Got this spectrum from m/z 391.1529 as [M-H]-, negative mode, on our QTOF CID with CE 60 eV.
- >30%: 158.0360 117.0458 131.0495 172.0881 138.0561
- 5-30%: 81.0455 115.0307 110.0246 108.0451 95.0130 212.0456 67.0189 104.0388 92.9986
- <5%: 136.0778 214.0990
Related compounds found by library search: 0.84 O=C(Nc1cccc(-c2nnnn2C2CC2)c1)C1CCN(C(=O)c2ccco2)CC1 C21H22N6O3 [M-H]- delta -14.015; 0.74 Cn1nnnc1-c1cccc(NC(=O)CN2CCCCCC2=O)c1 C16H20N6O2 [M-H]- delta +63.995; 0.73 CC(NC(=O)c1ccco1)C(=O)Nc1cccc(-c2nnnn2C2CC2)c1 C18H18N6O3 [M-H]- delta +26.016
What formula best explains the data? C20H20N6O3
Structure, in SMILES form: O=C(Nc1cccc(-c2nnnn2C2CC2)c1)C1CCCN1C(=O)c1ccco1
